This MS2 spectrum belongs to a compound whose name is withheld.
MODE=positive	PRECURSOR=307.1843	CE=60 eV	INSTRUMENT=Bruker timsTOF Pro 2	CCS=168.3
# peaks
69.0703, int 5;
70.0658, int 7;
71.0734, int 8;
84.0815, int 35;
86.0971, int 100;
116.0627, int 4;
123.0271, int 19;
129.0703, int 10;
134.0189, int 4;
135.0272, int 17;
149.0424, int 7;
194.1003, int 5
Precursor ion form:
[M+H]+
Ion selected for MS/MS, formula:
C17H27N2OS+
The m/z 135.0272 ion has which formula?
C8H7S+
The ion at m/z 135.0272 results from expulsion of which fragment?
C9H20N2O
Substructure-indicative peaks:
70.0658 = pyrrolinium (proline/pyrrolidine immonium)
What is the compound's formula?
C17H26N2OS
Report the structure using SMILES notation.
CC(C)(C)C(N)C(=O)N1CCC(CSc2ccccc2)C1
